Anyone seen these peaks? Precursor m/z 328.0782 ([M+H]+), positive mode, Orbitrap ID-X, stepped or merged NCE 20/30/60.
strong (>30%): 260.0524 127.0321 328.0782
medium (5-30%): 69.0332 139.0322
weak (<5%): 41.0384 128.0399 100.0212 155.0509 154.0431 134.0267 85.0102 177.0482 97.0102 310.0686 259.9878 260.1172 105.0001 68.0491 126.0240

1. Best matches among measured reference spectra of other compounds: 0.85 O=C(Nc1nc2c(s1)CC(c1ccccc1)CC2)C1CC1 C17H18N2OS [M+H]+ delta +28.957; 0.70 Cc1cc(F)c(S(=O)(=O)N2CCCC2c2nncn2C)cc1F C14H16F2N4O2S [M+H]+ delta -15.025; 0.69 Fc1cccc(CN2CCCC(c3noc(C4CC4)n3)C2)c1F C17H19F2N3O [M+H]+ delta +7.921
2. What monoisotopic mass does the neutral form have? 327.0711
3. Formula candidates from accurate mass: C13H17N3O3S2 (-0.6 ppm), C7H16F3N3O6S (-0.8 ppm), C13H9N7O4 (-2.1 ppm), C10H18FN3O4S2 (-4.1 ppm); 38 CHNOPSFCl formulas within 5 ppm
4. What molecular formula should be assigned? C13H17N3O3S2
5. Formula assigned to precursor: C13H18N3O3S2+
6. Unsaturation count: 7
7. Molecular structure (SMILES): O=C(Nc1nc2c(s1)CN(S(=O)(=O)C1CC1)CC2)C1CC1
